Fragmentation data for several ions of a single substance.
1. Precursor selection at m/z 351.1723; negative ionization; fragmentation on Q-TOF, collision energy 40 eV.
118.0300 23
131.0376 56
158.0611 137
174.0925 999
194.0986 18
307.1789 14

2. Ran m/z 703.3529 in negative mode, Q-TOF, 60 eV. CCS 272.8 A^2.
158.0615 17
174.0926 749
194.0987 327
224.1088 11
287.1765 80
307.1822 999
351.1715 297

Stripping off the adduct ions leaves 352.1796 from 351.1723 as [M-H]-; 352.1801 from 703.3529 as [2M-H]-.
{"formula": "C18H25FN2O4", "fragments": "from the [M-H]- precursor, 174.0925 C11H12NO-, 158.0611 C10H8NO-, 131.0376 C8H5NO-", "smiles": "CCC(C)C(NC(=O)c1ccc(NC(=O)CC(C)C)c(F)c1)C(=O)O", "name": "(2S,3S)-2-{[3-fluoro-4-(3-methylbutanamido)phenyl]formamido}-3-methylpentanoic acid"}
